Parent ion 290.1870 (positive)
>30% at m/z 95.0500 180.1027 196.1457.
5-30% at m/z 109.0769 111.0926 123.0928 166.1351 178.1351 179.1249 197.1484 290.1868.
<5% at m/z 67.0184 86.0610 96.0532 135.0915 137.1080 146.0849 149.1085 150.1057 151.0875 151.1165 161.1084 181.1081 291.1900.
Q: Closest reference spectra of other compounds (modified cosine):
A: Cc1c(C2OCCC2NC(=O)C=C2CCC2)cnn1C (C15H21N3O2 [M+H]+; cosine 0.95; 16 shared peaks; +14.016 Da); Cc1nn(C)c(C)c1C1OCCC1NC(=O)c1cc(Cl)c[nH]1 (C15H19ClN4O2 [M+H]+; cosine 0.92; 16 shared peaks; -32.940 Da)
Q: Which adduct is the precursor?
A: [M+H]+
Q: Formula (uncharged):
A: C16H23N3O2
Q: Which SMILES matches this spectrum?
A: Cc1nn(C)c(C)c1C1OCCC1NC(=O)C=C1CCC1
Q: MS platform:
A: Bruker timsTOF Pro 2
Q: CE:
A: stepped 20/40/60 eV
Q: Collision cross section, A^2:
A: 170.7
